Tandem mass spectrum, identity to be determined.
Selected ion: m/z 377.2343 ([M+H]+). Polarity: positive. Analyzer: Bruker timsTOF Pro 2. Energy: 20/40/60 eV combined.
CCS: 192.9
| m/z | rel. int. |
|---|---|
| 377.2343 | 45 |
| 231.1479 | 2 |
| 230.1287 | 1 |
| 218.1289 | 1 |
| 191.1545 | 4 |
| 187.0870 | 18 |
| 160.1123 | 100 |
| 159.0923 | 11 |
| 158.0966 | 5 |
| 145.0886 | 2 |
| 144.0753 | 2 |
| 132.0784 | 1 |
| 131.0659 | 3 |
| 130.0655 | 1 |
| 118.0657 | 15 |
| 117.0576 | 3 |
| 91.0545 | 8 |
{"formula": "C23H28N4O", "smiles": "CCc1nc2ccccc2n1CC(=O)N(C)Cc1ccccc1N1CCCC1"}
